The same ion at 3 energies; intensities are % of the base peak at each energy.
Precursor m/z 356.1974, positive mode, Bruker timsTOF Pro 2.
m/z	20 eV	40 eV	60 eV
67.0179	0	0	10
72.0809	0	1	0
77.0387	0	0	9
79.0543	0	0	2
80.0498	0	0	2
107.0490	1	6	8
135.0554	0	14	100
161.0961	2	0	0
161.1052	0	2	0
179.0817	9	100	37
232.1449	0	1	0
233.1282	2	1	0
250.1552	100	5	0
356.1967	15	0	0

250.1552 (C13H20N3O2+) is most intense at low collision energy but is overtaken by 135.0554 (C7H7N2O+) at high collision energy.
adduct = [M+H]+
fragments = 250.1552 C13H20N3O2+, 179.0817 C9H11N2O2+, 135.0554 C7H7N2O+, 67.0179 C4H3O+
formula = C20H25N3O3
smiles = c1cccc2c1OC(C)(C)CN(C(=O)c1n[nH]c3c1CC(C)OC3C)C2
